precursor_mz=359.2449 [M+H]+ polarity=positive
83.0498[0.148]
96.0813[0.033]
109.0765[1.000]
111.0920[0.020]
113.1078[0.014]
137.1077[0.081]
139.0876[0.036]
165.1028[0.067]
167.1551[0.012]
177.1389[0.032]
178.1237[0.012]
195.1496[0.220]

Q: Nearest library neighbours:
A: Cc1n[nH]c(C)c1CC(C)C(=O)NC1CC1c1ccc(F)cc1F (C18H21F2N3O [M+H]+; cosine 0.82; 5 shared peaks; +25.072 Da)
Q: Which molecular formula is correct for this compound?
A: C20H30N4O2
Q: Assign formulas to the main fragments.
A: 195.1496 C11H19N2O+, 109.0765 C6H9N2+, 83.0498 C5H7O+
Q: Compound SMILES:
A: C(=O)(C(C)Cc1c(C)n[nH]c1C)N1C2CCC1CN(C(=O)C1(C)CC1)C2
Q: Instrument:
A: Bruker timsTOF Pro 2
Q: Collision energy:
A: 40 eV
Q: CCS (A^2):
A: 179.8
